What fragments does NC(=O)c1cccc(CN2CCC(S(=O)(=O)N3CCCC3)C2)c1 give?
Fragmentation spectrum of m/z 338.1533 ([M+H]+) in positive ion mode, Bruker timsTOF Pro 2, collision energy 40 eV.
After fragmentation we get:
BIG PEAKS: m/z 134.060
MID-SIZE PEAKS: m/z 106.065, 119.050, 203.119
SMALL PEAKS: m/z 79.054, 91.054
